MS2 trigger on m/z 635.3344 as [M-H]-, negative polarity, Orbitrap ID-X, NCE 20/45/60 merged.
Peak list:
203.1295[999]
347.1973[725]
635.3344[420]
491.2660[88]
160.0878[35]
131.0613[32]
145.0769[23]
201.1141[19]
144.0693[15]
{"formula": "C38H40N10", "smiles": "Cc1ccc2nc(CN(CCN(Cc3nc4ccc(C)cc4[nH]3)Cc3nc4ccc(C)cc4[nH]3)Cc3nc4ccc(C)cc4[nH]3)[nH]c2c1"}
